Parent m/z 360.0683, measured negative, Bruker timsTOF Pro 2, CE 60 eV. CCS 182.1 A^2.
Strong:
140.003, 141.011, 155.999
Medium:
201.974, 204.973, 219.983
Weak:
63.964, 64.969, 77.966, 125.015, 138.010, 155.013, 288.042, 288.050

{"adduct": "[M-H]-", "precursor_ion": "C15H19ClNO5S-", "fragments": "219.983 C7H7ClNO3S-, 201.974 C7H5ClNO2S-, 141.011 C7H6ClO-", "formula": "C15H20ClNO5S", "smiles": "CCOc1cc(C)c(Cl)cc1S(=O)(=O)N1CCC(C(=O)O)CC1"}
